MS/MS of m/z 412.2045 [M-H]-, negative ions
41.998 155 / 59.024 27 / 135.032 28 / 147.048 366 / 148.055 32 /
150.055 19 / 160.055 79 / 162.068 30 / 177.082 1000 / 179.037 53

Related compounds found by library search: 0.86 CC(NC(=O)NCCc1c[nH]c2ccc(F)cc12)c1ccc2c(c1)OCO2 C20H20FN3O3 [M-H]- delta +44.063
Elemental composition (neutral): C23H28FN3O3
Product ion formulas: 41.998 CNO-
Please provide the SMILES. COc1ccc(C(NC(=O)NCCc2c[nH]c3ccc(F)cc23)C(C)C)cc1OC
Which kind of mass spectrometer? Orbitrap ID-X
Which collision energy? 60% (normalized)
